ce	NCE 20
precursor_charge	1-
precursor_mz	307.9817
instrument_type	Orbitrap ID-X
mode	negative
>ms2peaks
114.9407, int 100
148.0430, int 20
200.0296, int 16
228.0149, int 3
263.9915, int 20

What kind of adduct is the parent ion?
[M-H]-
What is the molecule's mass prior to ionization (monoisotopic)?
308.9896
What's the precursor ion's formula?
C10H11ClNO4S2-
Identify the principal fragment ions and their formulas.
263.9915 C9H11ClNO2S2-; 148.0430 C5H10NO2S-; 114.9407 C4ClS-
m/z 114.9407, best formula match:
C4ClS-
So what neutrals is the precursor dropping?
CO2 (carbon dioxide) to 263.9915
Empirical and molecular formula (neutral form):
C10H12ClNO4S2
What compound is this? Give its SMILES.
O=C(O)c1cc(S(=O)(=O)N2CCCCC2)sc1Cl
